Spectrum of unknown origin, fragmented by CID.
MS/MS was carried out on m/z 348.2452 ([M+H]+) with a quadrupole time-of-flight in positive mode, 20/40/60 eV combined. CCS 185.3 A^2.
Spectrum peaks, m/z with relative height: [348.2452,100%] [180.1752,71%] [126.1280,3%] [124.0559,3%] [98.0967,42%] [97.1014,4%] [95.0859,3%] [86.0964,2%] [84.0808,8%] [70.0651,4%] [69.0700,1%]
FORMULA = C20H30FN3O
SMILES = Fc1ccc(C(NC2CCN(CC3CCCCC3)CC2)C(N)=O)cc1
